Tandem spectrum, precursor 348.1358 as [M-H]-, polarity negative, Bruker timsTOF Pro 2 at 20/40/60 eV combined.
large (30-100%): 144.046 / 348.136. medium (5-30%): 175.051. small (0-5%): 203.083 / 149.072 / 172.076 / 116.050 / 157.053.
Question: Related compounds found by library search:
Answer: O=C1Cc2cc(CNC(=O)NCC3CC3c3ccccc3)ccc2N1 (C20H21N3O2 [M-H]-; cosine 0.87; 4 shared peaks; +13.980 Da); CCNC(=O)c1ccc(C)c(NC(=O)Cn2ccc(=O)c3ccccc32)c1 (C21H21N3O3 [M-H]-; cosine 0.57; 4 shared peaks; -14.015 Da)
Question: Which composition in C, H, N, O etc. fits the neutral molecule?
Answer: C20H19N3O3
Question: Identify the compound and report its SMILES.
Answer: O=c1c2ccccc2ccn1C(C)C(=O)Nc1ccc(C)c(C(N)=O)c1
Question: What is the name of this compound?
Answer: 2-methyl-5-[2-(1-oxo-1,2-dihydroisoquinolin-2-yl)propanamido]benzamide
